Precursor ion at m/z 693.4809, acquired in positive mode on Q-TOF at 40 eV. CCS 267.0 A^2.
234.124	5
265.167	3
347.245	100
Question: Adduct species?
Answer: [2M+H]+
Question: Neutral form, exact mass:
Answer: 346.2369
Question: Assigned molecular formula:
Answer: C19H30N4O2
Question: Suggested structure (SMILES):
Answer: C1CN(C(=O)c2cnn(CC(=O)NC3CCCCC3)c2)C(C)CC1C
